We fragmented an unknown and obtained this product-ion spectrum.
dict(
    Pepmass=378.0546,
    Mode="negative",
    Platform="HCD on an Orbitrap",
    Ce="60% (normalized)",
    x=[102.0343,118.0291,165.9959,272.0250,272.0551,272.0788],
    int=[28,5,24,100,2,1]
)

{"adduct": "[M-H]-", "formula": "C19H13N3O4S", "smiles": "N1=C(Nc2ccc(OC(=O)c3cccnc3)cc2)c2ccccc2S1(=O)=O", "name": "4-[(1,1-dioxido-1,2-benzisothiazol-3-yl)amino]phenyl nicotinate"}
